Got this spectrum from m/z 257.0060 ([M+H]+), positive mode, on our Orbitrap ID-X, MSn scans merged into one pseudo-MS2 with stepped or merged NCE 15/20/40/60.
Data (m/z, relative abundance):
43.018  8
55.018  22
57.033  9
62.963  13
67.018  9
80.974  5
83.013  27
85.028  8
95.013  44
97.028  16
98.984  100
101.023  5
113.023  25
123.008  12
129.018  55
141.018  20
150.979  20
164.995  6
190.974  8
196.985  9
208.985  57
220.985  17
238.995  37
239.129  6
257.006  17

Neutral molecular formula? C6H9O9P
Proposed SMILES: P(=O)(O)(O)OC1=C(O)C(C(O)CO)OC1=O
What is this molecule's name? L-Ascorbic acid 2-phosphate
